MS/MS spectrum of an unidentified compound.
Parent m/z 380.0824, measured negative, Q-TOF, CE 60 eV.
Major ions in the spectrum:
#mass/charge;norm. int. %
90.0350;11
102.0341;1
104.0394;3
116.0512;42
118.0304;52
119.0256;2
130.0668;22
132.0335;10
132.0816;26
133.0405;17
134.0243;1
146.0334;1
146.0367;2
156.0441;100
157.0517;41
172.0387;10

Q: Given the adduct [M-H]-, what is the neutral mass? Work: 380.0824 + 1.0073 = 381.0897 Da.
The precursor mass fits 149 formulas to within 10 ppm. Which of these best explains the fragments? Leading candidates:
C12H14F3N5O6 +0.2 ppm, 100%
C18H15N5O3S +0.3 ppm, 100%
C18H12F5N3O -1.0 ppm, 100%
C21H11F4N3 +2.0 ppm, 100%
C18H13ClFN7 -2.2 ppm, 100%
Fragment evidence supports C18H15N5O3S and C21H11F4N3 equally; accepted formula C18H15N5O3S at +0.3 ppm with RDBE 14.
Going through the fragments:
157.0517 C8H5N4-, loss of C10H9NO3S
132.0816 C9H10N-, loss of C9H4N4O3S
130.0668 C9H8N-, loss of C9H6N4O3S
118.0304 C7H4NO-, loss of C11H10N4O2S
116.0512 C8H6N-, loss of C10H8N4O3S
Bond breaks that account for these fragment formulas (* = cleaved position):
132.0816 *N1c2ccccc2CC1C
130.0668 *N1c2ccccc2CC1C
116.0512 *C1Cc2ccccc2N1*
Spectrum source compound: CC1Cc2ccccc2N1C(=O)c1nc2n(n1)-c1ccccc1S(=O)(=O)N2, C18H15N5O3S.
